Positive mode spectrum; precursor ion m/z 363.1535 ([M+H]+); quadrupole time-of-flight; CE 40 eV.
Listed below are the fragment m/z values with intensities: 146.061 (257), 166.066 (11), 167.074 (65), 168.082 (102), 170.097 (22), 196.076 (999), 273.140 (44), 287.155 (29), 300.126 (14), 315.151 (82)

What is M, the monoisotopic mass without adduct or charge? 362.1453. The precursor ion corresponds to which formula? C22H23N2OS+. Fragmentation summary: 315.151 C21H19N2O+; 196.076 C13H10NO+; 168.082 C12H10N+; 167.074 C12H9N+; 146.061 C9H8NO+. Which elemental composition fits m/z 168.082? C12H10N+. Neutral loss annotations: CH4S (methanethiol) to 315.151. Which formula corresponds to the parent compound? C22H22N2OS. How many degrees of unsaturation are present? 13. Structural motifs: amide, thioether, benzene ring, pyridine. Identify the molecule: 2-methyl-N-{2-methyl-3-[(methylsulfanyl)methyl]phenyl}-3-(pyridin-2-yl)benzamide. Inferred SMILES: c1(-c2cccc(C(=O)Nc3cccc(CSC)c3C)c2C)ccccn1.
